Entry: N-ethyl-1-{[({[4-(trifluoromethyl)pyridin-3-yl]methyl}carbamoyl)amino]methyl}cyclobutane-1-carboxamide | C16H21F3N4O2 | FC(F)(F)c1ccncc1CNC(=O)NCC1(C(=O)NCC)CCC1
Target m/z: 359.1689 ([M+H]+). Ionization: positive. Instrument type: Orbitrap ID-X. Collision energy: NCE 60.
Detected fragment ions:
mz:
42.034,44.013,46.065,55.054,56.050,65.039,67.054,72.044,83.049,84.081,112.076,140.031,148.037,160.037,177.064,203.043
height:
2,6,8,8,3,3,100,4,2,37,3,3,8,25,5,10
